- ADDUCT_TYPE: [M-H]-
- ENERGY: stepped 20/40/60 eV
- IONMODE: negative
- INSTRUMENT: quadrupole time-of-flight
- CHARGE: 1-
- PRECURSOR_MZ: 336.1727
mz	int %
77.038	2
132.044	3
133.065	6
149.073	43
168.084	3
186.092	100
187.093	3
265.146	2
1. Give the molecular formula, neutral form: C20H23N3O2
2. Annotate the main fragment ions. 186.092 C12H12NO-; 149.073 C8H9N2O-; 133.065 C9H9O-
3. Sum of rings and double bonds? 11
4. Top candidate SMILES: O=C(CCc1ccccn1)NC(Cc1ccccc1)C(=O)NC1CC1
